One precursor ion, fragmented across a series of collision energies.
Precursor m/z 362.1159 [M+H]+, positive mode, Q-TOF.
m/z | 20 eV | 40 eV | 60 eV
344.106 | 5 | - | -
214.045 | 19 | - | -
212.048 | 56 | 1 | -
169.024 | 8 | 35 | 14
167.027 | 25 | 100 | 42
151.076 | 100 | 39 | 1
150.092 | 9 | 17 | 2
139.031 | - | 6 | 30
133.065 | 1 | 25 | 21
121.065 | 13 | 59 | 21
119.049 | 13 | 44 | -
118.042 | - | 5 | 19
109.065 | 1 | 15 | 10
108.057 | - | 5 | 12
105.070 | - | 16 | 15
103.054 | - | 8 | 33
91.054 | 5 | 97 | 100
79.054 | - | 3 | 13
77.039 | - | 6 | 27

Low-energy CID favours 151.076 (C9H11O2+), whereas high-energy CID favours 91.054 (C7H7+).
Which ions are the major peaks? 212.048 C10H11ClNO2+; 167.027 C9H8ClO+; 151.076 C9H11O2+; 150.092 C9H12NO+; 139.031 C8H8Cl+; 133.065 C9H9O+; 121.065 C8H9O+; 119.049 C8H7O+
Formula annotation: C19H20ClNO4
SMILES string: COc1ccccc1C(CO)NC(=O)Cc1cc(Cl)cc2c1OCC2
